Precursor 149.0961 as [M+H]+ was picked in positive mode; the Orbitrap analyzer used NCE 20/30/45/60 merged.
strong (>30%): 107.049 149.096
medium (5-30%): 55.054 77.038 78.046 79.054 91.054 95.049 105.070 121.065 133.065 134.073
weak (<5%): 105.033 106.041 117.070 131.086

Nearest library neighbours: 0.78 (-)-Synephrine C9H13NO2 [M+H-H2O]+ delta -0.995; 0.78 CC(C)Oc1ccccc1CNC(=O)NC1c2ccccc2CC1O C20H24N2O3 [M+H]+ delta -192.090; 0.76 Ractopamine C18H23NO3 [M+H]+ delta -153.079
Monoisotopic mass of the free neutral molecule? 148.0888
Formulas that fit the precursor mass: C10H12O (+0.1 ppm)
Which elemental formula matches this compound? C10H12O
To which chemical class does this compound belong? Hydrocarbon derivatives / Tropones
What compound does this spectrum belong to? Nezukone
Structure, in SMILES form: CC(C)c1cccc(=O)cc1
In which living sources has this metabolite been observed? Etlingera elatior, Alpinia zerumbet
